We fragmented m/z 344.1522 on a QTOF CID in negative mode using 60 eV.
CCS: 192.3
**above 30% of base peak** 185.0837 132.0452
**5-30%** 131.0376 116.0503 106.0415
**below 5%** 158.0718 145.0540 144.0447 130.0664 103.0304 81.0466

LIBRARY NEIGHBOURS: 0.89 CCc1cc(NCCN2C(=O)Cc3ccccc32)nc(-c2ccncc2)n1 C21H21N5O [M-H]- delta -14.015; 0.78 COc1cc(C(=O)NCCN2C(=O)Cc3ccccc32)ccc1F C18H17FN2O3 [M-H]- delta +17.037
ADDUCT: [M-H]-
FORMULA: C20H19N5O
PRECURSOR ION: C20H18N5O-
FRAGMENTS: 185.0837 C10H9N4-, 132.0452 C8H6NO-, 116.0503 C8H6N-, 106.0415 C5H4N3-
SMILES: Cc1cc(NCCN2C(=O)Cc3ccccc32)nc(-c2ccncc2)n1
